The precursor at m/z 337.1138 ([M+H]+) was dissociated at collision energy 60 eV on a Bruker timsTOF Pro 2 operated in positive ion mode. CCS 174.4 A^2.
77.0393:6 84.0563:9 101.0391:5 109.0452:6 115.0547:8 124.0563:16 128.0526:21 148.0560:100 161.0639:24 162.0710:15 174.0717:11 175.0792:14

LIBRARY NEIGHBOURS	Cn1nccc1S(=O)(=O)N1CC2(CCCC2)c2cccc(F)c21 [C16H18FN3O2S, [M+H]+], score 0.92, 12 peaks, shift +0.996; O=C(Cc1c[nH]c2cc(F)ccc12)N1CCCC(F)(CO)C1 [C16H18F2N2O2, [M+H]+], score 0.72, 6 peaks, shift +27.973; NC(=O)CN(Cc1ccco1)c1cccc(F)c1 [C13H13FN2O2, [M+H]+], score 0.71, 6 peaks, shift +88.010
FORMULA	C15H17FN4O2S
FRAGMENTS	174.0717 C11H9FN+, 162.0710 C10H9FN+, 148.0560 C9H7FN+, 124.0563 C7H7FN+, 115.0547 C9H7+, 109.0452 C7H6F+, 101.0391 C8H5+, 84.0563 C3H6N3+
DIAGNOSTIC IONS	109.0452 = fluorobenzyl
SMILES	Cn1cc(S(=O)(=O)N2CC3(CCCC3)c3cccc(F)c32)nn1
